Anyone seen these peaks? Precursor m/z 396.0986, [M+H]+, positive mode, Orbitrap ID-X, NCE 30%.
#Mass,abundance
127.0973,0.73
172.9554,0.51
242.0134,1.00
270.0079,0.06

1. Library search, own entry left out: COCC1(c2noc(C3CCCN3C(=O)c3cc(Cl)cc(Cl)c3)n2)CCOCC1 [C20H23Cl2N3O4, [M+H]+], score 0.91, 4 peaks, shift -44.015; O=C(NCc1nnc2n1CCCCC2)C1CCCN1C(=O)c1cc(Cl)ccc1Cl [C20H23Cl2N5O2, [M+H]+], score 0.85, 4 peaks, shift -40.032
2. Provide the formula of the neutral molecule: C17H19Cl2N5O2
3. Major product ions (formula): 270.0079 C12H10Cl2NO2+, 242.0134 C11H10Cl2NO+, 172.9554 C7H3Cl2O+, 127.0973 C5H11N4+
4. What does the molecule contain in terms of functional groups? amide; benzene ring; pyrrolidine; aryl chloride
5. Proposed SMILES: Cc1nnc(CNC(=O)C2CCCN2C(=O)c2cc(Cl)ccc2Cl)n1C
